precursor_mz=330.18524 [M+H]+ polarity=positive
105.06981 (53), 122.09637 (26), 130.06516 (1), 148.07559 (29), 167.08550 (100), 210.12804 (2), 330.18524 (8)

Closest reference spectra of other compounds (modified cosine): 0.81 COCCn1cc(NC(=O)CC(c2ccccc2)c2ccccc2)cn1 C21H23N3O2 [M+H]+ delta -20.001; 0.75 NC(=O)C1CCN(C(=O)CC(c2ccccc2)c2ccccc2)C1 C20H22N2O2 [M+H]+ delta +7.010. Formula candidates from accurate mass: C23H23NO (0.0 ppm), C15H25ClFN5 (-0.9 ppm), C18H23F4N (+4.0 ppm), C12H26ClF2N5O (-4.3 ppm), C16H20FN7 (+4.7 ppm); 16 CHNOPSFCl formulas within 5 ppm. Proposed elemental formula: C23H23NO. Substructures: amide; benzene ring. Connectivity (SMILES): O=C(CC(c1ccccc1)c1ccccc1)NCCc1ccccc1. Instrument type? Orbitrap ID-X. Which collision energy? NCE 30.
